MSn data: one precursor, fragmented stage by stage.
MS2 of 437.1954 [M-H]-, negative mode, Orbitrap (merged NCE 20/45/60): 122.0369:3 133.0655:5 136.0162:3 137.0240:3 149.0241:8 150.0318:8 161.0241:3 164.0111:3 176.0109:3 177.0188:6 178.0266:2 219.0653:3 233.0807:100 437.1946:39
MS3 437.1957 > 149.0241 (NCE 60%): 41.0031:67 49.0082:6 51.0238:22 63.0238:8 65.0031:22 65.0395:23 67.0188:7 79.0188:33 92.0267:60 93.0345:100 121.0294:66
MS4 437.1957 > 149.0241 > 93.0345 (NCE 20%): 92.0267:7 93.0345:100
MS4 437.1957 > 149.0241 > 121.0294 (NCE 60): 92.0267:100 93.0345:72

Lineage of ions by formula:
C26H29O6- -(C18H24O3)-> C8H5O3- -(C2O2)-> C6H5O-
C26H29O6- -(C18H24O3)-> C8H5O3- -(CO)-> C7H5O2-
Q: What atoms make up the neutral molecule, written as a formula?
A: C26H30O6
Q: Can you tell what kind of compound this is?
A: Isoflavonoids / O-methylated isoflavonoids
Q: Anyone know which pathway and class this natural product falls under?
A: Shikimates and Phenylpropanoids; Isoflavonoids; Isoflavanones
Q: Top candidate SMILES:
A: C=CC(C)(C)c1cc(C2COc3cc(O)c(CC=C(C)C)c(O)c3C2=O)c(OC)cc1O
Q: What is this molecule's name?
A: Tomentosanol A
Q: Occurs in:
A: Sophora tonkinensis, Sophora tomentosa
